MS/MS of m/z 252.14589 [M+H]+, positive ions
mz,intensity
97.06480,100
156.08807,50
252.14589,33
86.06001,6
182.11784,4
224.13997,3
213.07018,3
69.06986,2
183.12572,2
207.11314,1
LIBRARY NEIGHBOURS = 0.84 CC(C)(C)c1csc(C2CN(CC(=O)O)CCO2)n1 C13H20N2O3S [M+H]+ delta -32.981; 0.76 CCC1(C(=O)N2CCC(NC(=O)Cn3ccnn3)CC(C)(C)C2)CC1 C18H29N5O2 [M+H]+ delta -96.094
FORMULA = C11H17N5O2
PRECURSOR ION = C11H18N5O2+
SMILES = CC1(C)CC1C(=O)N1CCOC(c2nn[nH]n2)C1
NAME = 4-[(1S)-2,2-dimethylcyclopropanecarbonyl]-2-(1H-1,2,3,4-tetrazol-5-yl)morpholine
INSTRUMENT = Orbitrap ID-X
COLLISION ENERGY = 15% (normalized)
